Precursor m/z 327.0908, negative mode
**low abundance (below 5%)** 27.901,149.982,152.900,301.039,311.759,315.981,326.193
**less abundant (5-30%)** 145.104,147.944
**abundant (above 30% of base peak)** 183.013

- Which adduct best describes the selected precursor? [M-H]-
- So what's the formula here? C18H17ClN2O2
- Suggested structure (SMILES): CN1C(=O)CCc2cc(NC(=O)Cc3ccc(Cl)cc3)ccc21
- Instrument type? Bruker timsTOF Pro 2
- Which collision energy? 60 eV
- Collision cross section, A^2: 208.2
